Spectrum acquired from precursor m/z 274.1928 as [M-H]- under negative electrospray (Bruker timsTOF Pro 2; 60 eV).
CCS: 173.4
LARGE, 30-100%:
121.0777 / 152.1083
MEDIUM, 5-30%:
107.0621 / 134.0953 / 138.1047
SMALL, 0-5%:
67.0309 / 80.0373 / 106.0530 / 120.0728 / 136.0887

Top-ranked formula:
C16H25N3O
Compound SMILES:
CC(C)C(NC(=O)CC1CC2CCC1C2)c1ncc[nH]1
Common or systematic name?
2-{bicyclo[2.2.1]heptan-2-yl}-N-[(1S)-1-(1H-imidazol-2-yl)-2-methylpropyl]acetamide
